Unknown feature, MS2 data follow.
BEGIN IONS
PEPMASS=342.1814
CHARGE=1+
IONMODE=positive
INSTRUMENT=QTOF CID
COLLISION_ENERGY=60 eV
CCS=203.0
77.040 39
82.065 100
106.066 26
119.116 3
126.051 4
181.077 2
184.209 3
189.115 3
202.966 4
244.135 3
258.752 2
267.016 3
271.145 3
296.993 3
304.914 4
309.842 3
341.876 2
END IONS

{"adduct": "[M+H]+", "neutral_mass": "341.1739", "fragments": "106.066 C7H8N+; 82.065 C5H8N+; 77.040 C6H5+", "formula": "C19H23N3O3", "smiles": "COC1CC(COc2cccnc2)N(C(=O)Cc2ccncc2C)C1", "name": "1-[(2S,4R)-4-methoxy-2-[(pyridin-3-yloxy)methyl]pyrrolidin-1-yl]-2-(3-methylpyridin-4-yl)ethan-1-one"}
